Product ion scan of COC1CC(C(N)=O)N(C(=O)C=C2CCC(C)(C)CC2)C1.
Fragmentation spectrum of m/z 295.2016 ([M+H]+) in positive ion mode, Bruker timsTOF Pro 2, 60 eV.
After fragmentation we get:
+++, above 30% of base peak at m/z 91.0536 [C7H7+] 81.0698 [C6H9+].
++, 5-30% at m/z 107.0861 [C8H11+] 105.0701 [C8H9+] 81.0338 [C5H5O+] 79.0544 [C6H7+] 68.0496 [C4H6N+].
